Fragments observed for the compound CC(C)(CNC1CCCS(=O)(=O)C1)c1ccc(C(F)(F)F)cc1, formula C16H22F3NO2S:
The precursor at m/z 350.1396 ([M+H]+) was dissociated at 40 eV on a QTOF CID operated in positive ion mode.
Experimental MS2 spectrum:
159.042/100 | 133.033/13 | 150.059/10 | 173.058/7 | 85.011/2
